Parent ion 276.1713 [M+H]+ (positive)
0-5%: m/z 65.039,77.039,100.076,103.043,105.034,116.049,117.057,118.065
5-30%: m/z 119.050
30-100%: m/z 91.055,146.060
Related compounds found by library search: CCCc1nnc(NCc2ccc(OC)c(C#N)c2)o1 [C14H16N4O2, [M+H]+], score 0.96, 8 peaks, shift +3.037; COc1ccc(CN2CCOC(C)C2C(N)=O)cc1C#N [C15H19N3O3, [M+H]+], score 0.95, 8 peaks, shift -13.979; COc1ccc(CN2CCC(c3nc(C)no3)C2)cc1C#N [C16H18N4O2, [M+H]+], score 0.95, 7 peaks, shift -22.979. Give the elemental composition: C15H21N3O2. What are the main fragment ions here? 146.060 C9H8NO+; 119.050 C8H7O+; 118.065 C8H8N+; 105.034 C7H5O+; 91.055 C7H7+; 77.039 C6H5+. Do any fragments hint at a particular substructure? 100.076 = methylene-morpholinium, 91.055 = benzyl/tropylium, 77.039 = phenyl. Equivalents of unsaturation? 7. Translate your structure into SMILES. COc1ccc(CNCC2CN(C)CCO2)cc1C#N. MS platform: Bruker timsTOF Pro 2. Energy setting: 40 eV. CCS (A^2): 166.0.
